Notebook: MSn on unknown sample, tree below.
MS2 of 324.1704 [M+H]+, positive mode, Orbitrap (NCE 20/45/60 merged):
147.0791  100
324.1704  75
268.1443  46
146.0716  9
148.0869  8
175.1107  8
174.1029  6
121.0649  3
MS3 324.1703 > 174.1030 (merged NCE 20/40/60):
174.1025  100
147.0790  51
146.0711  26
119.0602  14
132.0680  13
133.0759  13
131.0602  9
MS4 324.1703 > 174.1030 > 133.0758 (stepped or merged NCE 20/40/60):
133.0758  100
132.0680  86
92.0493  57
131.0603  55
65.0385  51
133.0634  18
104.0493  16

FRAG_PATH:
C19H22N3O2+ -(C9H10O2)-> C10H12N3+ -(C2H3N)-> C8H9N2+
Top-ranked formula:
C19H21N3O2
Compound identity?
N-[1-methyl-3-(2-phenoxyethyl)-1,3-dihydro-2H-benzimidazol-2-ylidene]propanamide
What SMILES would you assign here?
CCC(=O)N=c1n(C)c2ccccc2n1CCOc1ccccc1
